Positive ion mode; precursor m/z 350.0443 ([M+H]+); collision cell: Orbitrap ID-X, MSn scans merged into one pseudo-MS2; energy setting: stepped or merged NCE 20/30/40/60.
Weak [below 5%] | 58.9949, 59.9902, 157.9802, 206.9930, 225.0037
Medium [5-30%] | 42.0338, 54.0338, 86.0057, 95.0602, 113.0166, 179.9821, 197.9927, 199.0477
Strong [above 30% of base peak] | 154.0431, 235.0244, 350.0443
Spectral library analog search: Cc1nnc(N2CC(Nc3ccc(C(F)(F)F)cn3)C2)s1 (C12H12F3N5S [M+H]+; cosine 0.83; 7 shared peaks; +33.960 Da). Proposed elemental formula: C12H11ClF3N5S. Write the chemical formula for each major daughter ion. 235.0244 C9H7ClF3N2+, 206.9930 C7H3ClF3N2+, 199.0477 C9H6F3N2+, 179.9821 C6H2ClF3N+, 154.0431 C6H8N3S+, 113.0166 C4H5N2S+, 54.0338 C3H4N+, 42.0338 C2H4N+. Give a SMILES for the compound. Cc1nnc(N2CC(Nc3ncc(C(F)(F)F)cc3Cl)C2)s1.
